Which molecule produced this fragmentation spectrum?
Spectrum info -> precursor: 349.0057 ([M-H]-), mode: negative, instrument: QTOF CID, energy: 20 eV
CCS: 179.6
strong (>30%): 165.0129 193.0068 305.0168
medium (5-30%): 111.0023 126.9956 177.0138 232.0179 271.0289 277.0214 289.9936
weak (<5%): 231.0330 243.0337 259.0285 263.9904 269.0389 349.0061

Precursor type [M-H]-; M(neutral) = 349.0057 + 1.0073 = 350.0130 Da.
Only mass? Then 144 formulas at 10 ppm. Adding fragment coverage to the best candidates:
C12H5F2N6O3P +0.3 ppm, 100%
C7H13Cl2FN6O3S -0.3 ppm, 100%
C15H11ClN2O4S +0.5 ppm, 100%
C14H11N2O5PS +1.0 ppm, 100%
C14H9ClFN4O2P -1.7 ppm, 100%
NOTE: C15H11ClN2O4S and C12H5F2N6O3P tie on coverage -> reporting C15H11ClN2O4S (+0.5 ppm, RDBE 11)
What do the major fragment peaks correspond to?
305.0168 C14H10ClN2O2S-, loss of carbon dioxide (CO2)
289.9936 C13H7ClN2O2S-, loss of C2H3O2
277.0214 C13H10ClN2OS-, loss of C2O3
193.0068 C10H6ClO2-, loss of C5H4N2O2S
165.0129 C7H5N2OS-, loss of C8H5ClO3
126.9956 C6H4ClO-, loss of C9H6N2O3S
111.0023 C4H3N2S-, loss of C11H7ClO4
Matched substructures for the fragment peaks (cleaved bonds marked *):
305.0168 *c1csc(CNC(=O)C2=Cc3cc(Cl)ccc3OC2)n1
193.0068 *C(=O)C1=Cc2cc(Cl)ccc2OC1
126.9956 *Oc1ccc(Cl)cc1*
111.0023 *NCc1nc(*)cs1
Assigned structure O=C(NCc1nc(C(=O)O)cs1)C1=Cc2cc(Cl)ccc2OC1; molecular formula C15H11ClN2O4S.
